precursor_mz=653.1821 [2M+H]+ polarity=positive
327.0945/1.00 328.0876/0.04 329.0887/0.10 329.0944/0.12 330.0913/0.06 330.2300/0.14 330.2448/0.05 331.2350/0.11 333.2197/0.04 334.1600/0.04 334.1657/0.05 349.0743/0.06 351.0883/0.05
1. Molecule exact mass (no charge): 326.0871
2. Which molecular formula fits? C13H18N4O2S2
3. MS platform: Bruker timsTOF Pro 2
4. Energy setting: 20 eV
5. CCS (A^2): 244.7
